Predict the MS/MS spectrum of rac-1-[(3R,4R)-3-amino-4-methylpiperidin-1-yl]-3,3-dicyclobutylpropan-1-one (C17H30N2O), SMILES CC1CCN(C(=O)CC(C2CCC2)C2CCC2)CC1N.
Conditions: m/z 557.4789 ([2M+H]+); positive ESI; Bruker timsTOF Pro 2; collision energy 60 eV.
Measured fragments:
79.0538 <4>[C6H7+] 81.0692 <10>[C6H9+] 98.0968 <100>[C6H12N+] 99.1064 <4>[C6H13N+] 113.1068 <6>[C6H13N2+] 115.1207 <12> 121.1018 <12>[C9H13+] 165.1270 <4>[C11H17O+] 262.2154 <3>[C17H28NO+] 279.2485 <11>
